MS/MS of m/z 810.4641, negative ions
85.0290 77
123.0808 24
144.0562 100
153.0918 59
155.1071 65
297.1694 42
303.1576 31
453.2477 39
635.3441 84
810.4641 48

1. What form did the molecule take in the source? [M-H]-
2. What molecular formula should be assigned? C43H65N5O10
3. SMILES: C1(C)C(=O)C(C)C(=O)OC(CC)C2(C)OC(=O)N(CCCCn3cnc(-c4cccnc4)c3)C2C(C)C(=O)C(C)CC(C)(OC)C1OC1OC(C)CC(N(C)C)C1O
4. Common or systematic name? Telithromycin
5. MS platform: Orbitrap ID-X
6. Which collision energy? NCE 20/30/60 merged
